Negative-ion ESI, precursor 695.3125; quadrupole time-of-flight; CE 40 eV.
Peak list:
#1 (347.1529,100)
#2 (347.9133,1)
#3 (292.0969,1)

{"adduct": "[2M-H]-", "neutral_mass": "348.1586", "formula": "C20H20N4O2"}
